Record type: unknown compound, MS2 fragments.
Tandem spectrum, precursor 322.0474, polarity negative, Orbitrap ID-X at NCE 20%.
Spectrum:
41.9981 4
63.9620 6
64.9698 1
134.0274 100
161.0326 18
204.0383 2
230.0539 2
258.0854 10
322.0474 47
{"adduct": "[M-H]-", "formula": "C11H12F3N3O3S", "smiles": "O=C(Nc1ccc(C(F)(F)F)nc1)N1CCS(=O)(=O)CC1"}
